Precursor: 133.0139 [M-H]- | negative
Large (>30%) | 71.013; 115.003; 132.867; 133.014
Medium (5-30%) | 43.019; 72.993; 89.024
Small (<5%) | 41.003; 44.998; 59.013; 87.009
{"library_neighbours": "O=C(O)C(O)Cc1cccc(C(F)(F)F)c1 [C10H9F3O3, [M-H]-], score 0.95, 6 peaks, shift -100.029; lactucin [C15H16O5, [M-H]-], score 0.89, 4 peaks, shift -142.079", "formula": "C4H6O5", "neutral_losses": "H2O (water) to 115.003, CO2 (carbon dioxide) to 89.024, C2H4O2 (acetic acid) to 72.993", "class": "Beta hydroxy acids and derivatives", "groups": "carboxylic acid, alcohol", "smiles": "O=C(O)CC(O)C(=O)O", "name": "malic acid", "reported_from": "Vaccinium macrocarpon, Caenorhabditis elegans, Rheum rhabarbarum and others", "instrument": "Orbitrap ID-X, MSn scans merged into one pseudo-MS2", "collision_energy": "NCE 20/30/40/60 merged"}
